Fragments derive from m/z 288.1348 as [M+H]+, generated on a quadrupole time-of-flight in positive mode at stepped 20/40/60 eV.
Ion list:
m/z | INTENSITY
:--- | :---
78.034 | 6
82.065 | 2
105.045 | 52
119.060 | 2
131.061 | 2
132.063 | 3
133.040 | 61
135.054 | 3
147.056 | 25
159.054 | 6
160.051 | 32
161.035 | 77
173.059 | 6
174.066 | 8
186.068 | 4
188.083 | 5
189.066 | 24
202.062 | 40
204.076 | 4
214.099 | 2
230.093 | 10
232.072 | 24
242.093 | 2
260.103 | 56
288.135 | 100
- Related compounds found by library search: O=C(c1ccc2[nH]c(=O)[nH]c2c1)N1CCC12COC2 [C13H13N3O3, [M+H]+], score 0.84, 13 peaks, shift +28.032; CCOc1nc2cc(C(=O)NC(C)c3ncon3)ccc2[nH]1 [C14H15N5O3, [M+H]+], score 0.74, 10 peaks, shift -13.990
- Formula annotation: C15H17N3O3
- Losses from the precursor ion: C2H4 (ethylene) to 260.103
- Elucidated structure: C1CN(C(=O)c2ccc3[nH]c(OCC)nc3c2)C12COC2
